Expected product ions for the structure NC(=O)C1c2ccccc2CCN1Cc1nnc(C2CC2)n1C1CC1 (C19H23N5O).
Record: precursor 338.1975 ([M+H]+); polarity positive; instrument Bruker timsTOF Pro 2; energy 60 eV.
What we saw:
        mz   Relative
---------------------
   132.082        100
   105.070          7
   117.058          6
   115.054          3
   117.070          2
CCS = 182.7
